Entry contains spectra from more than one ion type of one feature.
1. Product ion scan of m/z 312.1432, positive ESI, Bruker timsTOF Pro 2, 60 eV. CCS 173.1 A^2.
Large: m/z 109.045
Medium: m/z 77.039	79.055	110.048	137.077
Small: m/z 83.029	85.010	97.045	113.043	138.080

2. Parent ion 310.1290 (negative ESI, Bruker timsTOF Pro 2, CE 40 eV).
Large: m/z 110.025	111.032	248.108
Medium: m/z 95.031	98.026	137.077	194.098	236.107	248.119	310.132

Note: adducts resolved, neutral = 311.1359 from 312.1432 as [M+H]+, 311.1363 from 310.1290 as [M-H]-.
Top-ranked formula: C16H22FNO2S
Peak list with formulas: from the [M+H]+ precursor, 137.077 C9H10F+, 109.045 C7H6F+, 77.039 C6H5+
Suggested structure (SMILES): CC(C)(C(=O)NCC1(O)CCSCC1)c1ccc(F)cc1
